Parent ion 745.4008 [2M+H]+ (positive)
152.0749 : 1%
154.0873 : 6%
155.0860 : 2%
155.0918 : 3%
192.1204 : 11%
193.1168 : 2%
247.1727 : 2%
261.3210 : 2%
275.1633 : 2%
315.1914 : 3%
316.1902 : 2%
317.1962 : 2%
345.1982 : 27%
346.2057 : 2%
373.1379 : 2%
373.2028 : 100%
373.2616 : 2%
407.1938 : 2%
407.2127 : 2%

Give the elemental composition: C20H25FN4O2
Interpreted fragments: 155.0918 C6H11N4O+
What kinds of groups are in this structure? amide, benzene ring, piperidine, aryl fluoride
So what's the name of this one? 4-[(4-fluorophenyl)methyl]-1-{1-[(3-methyloxetan-3-yl)methyl]-1H-1,2,3-triazole-4-carbonyl}piperidine
Suggested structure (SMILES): CC1(Cn2cc(C(=O)N3CCC(Cc4ccc(F)cc4)CC3)nn2)COC1
Which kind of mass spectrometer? Bruker timsTOF Pro 2
Which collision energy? 40 eV
Collision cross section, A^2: 272.1
